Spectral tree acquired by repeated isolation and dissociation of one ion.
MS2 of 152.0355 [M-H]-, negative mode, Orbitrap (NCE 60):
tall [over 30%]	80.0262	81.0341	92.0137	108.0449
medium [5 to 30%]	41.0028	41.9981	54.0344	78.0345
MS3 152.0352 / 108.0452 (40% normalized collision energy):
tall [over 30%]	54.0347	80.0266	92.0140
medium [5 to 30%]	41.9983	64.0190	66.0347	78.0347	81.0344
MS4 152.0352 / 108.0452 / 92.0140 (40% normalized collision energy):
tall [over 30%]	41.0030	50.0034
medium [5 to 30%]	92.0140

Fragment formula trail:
C7H6NO3-, minus CO2 gives C6H6NO-, minus CH4 gives C5H2NO-
formula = C7H7NO3
smiles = Cn1c(C(=O)O)cccc1=O
